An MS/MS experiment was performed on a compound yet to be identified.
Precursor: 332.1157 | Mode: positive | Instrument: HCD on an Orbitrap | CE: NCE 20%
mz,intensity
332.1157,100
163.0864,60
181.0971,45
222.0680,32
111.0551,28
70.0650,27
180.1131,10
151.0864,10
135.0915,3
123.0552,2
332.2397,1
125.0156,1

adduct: [M+H]+
neutral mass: 331.1088
precursor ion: C17H19ClN3O2+
fragments: 222.0680 C12H13ClNO+; 180.1131 C9H14N3O+; 163.0864 C9H11N2O+; 151.0864 C8H11N2O+; 111.0551 C5H7N2O+; 70.0650 C4H8N+
formula: C17H18ClN3O2
rdbe: 10
groups: amide, benzene ring, aryl chloride
smiles: Cc1ccc(=O)n(CC2CN(C(=O)Cc3ccc(Cl)cc3)C2)n1
